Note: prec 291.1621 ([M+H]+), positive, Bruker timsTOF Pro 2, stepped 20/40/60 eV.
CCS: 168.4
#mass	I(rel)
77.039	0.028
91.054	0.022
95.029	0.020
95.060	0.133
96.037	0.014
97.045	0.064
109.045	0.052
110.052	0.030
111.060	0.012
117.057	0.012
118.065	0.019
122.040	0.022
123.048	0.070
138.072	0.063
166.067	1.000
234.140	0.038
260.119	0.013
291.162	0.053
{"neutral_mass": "290.1543", "formula": "C15H19FN4O", "rdbe": "8", "groups": "amide; aniline nitrogen; benzene ring; imidazole; aryl fluoride", "smiles": "CN(Cc1nccn1C)C(=O)c1ccc(N(C)C)cc1F"}
